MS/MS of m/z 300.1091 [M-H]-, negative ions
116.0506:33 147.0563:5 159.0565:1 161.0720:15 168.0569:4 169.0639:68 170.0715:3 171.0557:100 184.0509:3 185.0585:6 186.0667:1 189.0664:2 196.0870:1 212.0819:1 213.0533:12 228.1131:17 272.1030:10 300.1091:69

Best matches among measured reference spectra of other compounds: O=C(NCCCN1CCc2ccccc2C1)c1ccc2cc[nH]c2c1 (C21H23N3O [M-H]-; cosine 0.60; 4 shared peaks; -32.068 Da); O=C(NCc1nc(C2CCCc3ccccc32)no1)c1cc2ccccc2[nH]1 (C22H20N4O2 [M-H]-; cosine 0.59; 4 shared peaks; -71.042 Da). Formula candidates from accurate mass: C9H16ClN9O (-0.9 ppm), C11H21F2NO4S (+1.5 ppm), C11H19ClF3N3O (-1.7 ppm), C14H15N5O3 (-3.7 ppm); 16 CHNOPSFCl formulas within 5 ppm. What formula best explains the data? C14H15N5O3. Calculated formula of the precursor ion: C14H14N5O3-. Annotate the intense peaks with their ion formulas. 184.0509 C10H6N3O-. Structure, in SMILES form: c1(=O)[nH]c2cc(C)ccc2n2nnc(C(=O)NCCOC)c12. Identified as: N-(2-METHOXYETHYL)-7-METHYL-4-OXO-4H,5H-[1,2,3]TRIAZOLO[1,5-A]QUINOXALINE-3-CARBOXAMIDE. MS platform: Orbitrap ID-X. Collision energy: merged NCE 20/30/60.
